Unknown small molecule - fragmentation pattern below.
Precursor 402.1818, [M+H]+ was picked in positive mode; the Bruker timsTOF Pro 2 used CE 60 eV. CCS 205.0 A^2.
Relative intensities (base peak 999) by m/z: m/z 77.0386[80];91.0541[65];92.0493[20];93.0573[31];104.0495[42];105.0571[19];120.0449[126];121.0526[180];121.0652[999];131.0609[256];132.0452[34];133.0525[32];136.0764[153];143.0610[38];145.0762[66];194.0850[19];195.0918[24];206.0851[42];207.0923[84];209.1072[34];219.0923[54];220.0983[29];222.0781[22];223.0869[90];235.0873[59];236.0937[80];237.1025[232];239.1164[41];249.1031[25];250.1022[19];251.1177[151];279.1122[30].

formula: C24H23N3O3
smiles: c1(Cc2nc3ccccc3n2CC(=O)Nc2ccccc2OC)ccc(OC)cc1
name: N-(2-methoxyphenyl)-2-{2-[(4-methoxyphenyl)methyl]-1H-1,3-benzodiazol-1-yl}acetamide
